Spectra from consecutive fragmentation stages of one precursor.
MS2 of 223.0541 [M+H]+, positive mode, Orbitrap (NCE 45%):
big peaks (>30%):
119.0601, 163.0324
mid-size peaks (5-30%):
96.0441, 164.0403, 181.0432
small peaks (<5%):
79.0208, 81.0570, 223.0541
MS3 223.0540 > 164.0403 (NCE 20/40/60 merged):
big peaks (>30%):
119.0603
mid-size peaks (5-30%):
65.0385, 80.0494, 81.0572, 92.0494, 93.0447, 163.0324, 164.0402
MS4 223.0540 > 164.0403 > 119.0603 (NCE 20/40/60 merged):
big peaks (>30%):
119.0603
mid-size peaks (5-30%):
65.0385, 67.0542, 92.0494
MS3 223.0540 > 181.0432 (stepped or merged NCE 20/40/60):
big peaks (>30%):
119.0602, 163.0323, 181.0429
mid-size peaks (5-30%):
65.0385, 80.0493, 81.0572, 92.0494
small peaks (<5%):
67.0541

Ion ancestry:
C10H11N2O2S+ -(C2H3O2)-> C8H8N2S+ -(CHS)-> C7H7N2+
C10H11N2O2S+ -(C2H2O)-> C8H9N2OS+
formula: C10H10N2O2S
smiles: Cc1cc(C)c2c(N)c(C(=O)O)sc2n1
